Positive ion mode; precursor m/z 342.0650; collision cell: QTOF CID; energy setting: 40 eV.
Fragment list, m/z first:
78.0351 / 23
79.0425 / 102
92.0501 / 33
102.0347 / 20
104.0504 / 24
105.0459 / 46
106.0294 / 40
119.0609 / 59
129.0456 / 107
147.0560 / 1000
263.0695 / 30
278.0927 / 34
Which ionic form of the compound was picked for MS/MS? [M+H]+
Based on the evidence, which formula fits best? C17H12ClN3O3
Identify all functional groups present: amide; benzene ring; pyridine; aryl chloride
Structure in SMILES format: O=C(Nc1cc(Cl)cc2c1OCC2)c1cc(-c2cccnc2)on1
